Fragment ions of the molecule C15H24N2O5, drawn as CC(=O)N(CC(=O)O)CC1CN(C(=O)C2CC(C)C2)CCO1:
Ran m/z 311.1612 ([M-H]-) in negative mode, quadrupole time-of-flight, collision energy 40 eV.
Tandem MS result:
strong (>30%): 72.046 113.061 154.088 156.103 269.151
medium (5-30%): 112.077 126.092 170.083 173.094
weak (<5%): 74.025 86.061 128.071 138.092
Collision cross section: 173.5
